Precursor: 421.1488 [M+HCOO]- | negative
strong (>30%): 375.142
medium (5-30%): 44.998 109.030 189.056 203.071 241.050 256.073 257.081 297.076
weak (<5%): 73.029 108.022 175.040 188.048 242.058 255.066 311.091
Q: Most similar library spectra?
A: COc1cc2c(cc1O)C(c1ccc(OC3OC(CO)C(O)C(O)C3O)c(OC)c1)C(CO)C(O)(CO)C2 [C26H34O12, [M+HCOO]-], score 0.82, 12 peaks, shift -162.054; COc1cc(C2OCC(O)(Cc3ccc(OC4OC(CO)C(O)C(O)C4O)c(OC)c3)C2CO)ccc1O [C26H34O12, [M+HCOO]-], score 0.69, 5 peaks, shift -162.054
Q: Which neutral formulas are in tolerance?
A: C13H21FN6O6 (-0.2 ppm), C13H27ClF2N4O2S (-1.4 ppm), C20H24O7 (-4.3 ppm); 49 CHNOPSFCl formulas within 5 ppm
Q: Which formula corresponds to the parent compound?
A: C20H24O7
Q: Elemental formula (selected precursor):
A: C21H25O9-
Q: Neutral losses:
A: CH2O2 (formic acid from the adduct) to 375.142
Q: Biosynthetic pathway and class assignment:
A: Shikimates and Phenylpropanoids > Lignans > Arylnaphthalene and aryltetralin lignans
Q: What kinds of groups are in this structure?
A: phenol; alcohol; methoxy; benzene ring
Q: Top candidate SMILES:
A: COc1cc(C2c3cc(O)c(OC)cc3CC(O)(CO)C2CO)ccc1O
Q: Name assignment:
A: Cycloolivil
Q: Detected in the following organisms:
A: Cerbera manghas, Olea capensis, Stereospermum kunthianum and 10 more
Q: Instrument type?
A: Orbitrap ID-X
Q: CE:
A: merged NCE 15/20/60
